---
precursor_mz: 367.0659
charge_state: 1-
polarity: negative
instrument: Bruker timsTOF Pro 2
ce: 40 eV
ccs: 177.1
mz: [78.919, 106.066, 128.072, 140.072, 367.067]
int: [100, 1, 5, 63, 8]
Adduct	[M-H]-
Formula	C16H21BrN2O3
Smiles	CN(Cc1ccccc1Br)C(=O)CN1CCCC(C(=O)O)C1
Name	1-({[(2-bromophenyl)methyl](methyl)carbamoyl}methyl)piperidine-3-carboxylic acid
